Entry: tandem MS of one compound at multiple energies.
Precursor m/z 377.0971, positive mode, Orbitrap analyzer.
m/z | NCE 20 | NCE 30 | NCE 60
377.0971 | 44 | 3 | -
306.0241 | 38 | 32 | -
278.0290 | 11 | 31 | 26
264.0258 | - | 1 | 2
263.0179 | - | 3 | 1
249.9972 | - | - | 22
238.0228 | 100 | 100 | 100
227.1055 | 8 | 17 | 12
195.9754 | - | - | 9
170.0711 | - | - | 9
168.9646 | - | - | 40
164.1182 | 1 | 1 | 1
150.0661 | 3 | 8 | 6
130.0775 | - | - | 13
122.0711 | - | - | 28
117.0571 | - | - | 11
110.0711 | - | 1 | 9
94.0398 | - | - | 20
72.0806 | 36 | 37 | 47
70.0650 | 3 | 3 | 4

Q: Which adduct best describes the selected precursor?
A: [M+H]+
Q: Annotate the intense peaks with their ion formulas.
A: 306.0241 C13H13BrN3O+, 278.0290 C12H13BrN3+, 249.9972 C10H9BrN3+, 238.0228 C11H13BrN+, 227.1055 C13H13N3O+, 168.9646 C7H6Br+, 122.0711 C6H8N3+, 94.0398 C4H4N3+
Q: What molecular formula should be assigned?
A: C17H21BrN4O
Q: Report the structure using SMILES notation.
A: CCn1cc(NC(=O)C(c2ccc(Br)cc2)N2CCCC2)cn1
